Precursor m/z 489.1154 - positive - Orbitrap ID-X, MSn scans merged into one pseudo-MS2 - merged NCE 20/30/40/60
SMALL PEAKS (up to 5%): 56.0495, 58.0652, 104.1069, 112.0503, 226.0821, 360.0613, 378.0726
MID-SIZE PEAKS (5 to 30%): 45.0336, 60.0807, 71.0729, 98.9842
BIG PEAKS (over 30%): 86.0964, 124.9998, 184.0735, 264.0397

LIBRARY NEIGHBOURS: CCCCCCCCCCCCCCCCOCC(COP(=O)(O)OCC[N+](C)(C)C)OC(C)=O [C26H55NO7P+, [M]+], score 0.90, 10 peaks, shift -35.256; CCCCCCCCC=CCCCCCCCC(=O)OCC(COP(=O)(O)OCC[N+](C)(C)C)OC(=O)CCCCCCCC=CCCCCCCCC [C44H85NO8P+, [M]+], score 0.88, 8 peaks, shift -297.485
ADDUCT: [M]+
FORMULA: C14H27N4O11P2+
FRAGMENTS: 184.0735 C5H15NO4P+; 124.9998 C2H6O4P+; 86.0964 C5H12N+
SMILES: C[N+](C)(C)CCOP(=O)(O)OP(=O)(O)OCC1OC(n2ccc(N)nc2=O)C(O)C1O
NAME: CDP-choline
